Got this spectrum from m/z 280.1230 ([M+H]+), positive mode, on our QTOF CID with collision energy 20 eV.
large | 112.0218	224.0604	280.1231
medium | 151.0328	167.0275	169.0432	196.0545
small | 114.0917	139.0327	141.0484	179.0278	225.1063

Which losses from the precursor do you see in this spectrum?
C4H8 (butene) to 224.0604
Q: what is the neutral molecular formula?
C12H17N5OS
SMILES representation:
Cc1csc(CNC(=O)c2cn(C(C)(C)C)nn2)n1
